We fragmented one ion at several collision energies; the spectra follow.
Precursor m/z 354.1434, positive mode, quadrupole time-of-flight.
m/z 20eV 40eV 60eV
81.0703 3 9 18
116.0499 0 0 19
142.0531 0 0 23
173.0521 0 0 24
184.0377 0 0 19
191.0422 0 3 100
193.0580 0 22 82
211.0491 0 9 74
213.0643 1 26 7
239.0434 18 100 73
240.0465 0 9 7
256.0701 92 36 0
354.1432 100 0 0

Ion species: [M+H]+. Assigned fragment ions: 256.0701 C11H9F3N3O+, 239.0434 C11H6F3N2O+, 213.0643 C10H8F3N2+, 116.0499 C8H6N+, 81.0703 C6H9+. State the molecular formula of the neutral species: C17H18F3N3O2. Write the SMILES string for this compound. O=C(NC1CCC(O)CC1)c1ccc(-n2ccc(C(F)(F)F)n2)cc1.
